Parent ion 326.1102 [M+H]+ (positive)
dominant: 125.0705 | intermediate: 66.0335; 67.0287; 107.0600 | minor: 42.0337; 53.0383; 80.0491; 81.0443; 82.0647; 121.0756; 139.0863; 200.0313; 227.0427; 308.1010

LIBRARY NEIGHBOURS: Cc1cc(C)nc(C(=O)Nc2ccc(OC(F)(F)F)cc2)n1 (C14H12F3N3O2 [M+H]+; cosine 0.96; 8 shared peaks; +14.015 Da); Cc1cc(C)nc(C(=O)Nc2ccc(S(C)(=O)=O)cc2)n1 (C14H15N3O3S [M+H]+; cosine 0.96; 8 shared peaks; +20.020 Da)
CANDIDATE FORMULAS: C13H19N5OS2 (-0.5 ppm), C15H14F3N3O2 (-2.7 ppm), C10H17F2N5O3S (+2.8 ppm), C8H19F3N3O5P (+4.6 ppm); 31 CHNOPSFCl formulas within 5 ppm
FORMULA: C15H14F3N3O2
FRAGMENTS: 308.1010 C15H13F3N3O+, 107.0600 C6H7N2+
GROUPS: amide; methoxy; benzene ring; pyrimidine; trifluoromethyl
SMILES: COc1ccc(C(F)(F)F)cc1NC(=O)c1nc(C)cc(C)n1
INSTRUMENT: Orbitrap ID-X
COLLISION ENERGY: NCE 60%
